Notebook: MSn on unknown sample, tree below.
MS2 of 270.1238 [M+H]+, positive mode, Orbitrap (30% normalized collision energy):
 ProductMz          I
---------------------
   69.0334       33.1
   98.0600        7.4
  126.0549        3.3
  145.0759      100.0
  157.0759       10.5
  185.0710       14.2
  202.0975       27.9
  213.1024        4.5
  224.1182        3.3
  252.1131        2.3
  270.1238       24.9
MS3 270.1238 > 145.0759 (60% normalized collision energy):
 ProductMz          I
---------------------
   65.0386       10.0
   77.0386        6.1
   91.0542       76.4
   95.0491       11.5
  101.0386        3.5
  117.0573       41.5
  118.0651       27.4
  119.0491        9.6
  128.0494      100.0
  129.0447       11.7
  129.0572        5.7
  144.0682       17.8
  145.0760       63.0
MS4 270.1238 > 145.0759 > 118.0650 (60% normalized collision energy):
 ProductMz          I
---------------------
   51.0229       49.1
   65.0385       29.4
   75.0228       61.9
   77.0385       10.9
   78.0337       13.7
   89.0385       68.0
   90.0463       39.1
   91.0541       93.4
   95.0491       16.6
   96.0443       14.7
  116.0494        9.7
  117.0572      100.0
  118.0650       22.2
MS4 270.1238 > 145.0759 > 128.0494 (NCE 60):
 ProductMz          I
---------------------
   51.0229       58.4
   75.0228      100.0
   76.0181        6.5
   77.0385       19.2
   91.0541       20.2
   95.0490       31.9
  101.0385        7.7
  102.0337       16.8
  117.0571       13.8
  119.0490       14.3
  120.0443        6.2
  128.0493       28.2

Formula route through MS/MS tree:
C15H16N3O2+ -(C6H7NO2)-> C9H9N2+ -(CHN)-> C8H8N+
C15H16N3O2+ -(C6H7NO2)-> C9H9N2+ -(H3N)-> C9H6N+
formula	C15H15N3O2
smiles	O=C(CNC(=O)C1CC1)Nc1cccc2ncccc12
